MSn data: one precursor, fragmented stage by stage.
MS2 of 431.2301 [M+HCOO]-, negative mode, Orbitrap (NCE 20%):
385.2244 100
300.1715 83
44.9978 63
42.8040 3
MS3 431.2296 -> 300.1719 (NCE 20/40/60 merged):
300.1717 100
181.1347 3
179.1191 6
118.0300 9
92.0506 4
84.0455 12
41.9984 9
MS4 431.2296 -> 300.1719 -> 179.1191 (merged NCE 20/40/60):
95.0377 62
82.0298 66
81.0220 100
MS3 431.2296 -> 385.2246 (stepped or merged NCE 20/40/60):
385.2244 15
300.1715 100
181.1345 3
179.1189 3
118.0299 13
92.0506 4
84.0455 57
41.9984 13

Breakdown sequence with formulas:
C22H31N4O5- -(C5H9NO3)-> C17H22N3O2- -(C7H7NO)-> C10H15N2O-
C22H31N4O5- -(CH2O2)-> C21H29N4O3-
1. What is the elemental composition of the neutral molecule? C21H30N4O3
2. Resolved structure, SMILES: CN(CC1CCN(C(=O)Nc2ccccc2)CC1)C(=O)CCN1CCCC1=O
